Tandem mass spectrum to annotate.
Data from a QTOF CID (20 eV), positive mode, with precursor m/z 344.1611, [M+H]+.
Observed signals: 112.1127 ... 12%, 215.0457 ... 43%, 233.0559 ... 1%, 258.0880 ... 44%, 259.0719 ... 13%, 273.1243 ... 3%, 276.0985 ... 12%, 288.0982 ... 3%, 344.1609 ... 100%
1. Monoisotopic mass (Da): 343.1532
2. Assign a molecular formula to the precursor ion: C18H22N3O4+
3. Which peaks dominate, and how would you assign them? 259.0719 C13H11N2O4+; 258.0880 C13H12N3O3+; 215.0457 C11H7N2O3+
4. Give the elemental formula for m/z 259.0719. C13H11N2O4+
5. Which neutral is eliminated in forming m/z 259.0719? C5H11N
6. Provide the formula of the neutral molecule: C18H21N3O4
7. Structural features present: carboxylic acid; amide; benzene ring; morpholine; pyrazole
8. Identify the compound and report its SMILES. c1c(C(=O)N2CCOC(CCC)C2)nn(-c2ccccc2)c1C(=O)O
